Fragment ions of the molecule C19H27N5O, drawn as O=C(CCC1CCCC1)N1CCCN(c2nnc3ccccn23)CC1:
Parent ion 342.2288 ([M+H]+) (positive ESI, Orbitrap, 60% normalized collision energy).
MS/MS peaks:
faint (below 5%): 55.054 56.049 58.065 81.070 93.045 107.085 120.055 135.066 159.066 190.108 | moderate (5-30%): 79.054 147.066 161.082 175.098 | intense (above 30% of base peak): 218.140
